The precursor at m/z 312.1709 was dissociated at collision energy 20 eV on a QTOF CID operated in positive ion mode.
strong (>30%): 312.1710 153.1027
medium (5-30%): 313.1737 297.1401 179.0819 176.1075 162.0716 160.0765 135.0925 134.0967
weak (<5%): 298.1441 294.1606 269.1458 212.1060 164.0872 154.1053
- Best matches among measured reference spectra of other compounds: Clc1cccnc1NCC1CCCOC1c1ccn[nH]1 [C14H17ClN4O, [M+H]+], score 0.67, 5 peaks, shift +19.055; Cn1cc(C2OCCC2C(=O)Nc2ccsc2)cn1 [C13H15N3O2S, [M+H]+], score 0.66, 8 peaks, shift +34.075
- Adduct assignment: [M+H]+
- Molecular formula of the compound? C18H21N3O2
- Elemental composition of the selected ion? C18H22N3O2+
- Annotation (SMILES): Cn1nccc1C1OCCC1C(=O)NCC1Cc2ccccc21
- State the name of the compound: (2R,3R)-N-({bicyclo[4.2.0]octa-1,3,5-trien-7-yl}methyl)-2-(1-methyl-1H-pyrazol-5-yl)oxolane-3-carboxamide
